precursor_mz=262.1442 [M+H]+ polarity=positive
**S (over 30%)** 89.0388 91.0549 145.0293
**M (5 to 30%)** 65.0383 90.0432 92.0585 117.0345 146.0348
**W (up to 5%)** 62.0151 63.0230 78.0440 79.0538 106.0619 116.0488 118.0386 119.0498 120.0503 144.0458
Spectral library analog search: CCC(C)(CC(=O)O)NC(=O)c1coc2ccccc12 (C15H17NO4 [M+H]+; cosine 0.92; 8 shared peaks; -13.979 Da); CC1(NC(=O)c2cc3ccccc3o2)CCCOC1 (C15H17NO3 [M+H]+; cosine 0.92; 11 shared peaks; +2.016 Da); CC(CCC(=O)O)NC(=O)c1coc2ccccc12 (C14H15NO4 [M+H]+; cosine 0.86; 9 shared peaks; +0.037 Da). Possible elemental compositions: C15H19NO3 (+1.6 ppm), C13H21F2NS (+2.5 ppm), C9H20N5O2P (+5.6 ppm), C10H19F4NO2 (+6.6 ppm), C8H16FN7O2 (+7.6 ppm); 9 CHNOPSFCl formulas within 10 ppm. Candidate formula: C15H19NO3. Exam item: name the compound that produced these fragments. N-(1-hydroxy-3-methylpentan-3-yl)-1-benzofuran-3-carboxamide. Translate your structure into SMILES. CCC(C)(CCO)NC(=O)c1coc2ccccc12. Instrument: Bruker timsTOF Pro 2. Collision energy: 60 eV. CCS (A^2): 159.2.
